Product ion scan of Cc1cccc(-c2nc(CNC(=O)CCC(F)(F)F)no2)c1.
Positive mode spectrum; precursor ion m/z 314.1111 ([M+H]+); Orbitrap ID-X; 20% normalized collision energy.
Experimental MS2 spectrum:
strong (>30%): 119.049 190.097
medium (5-30%): 314.111 296.101
weak (<5%): 191.082 178.059
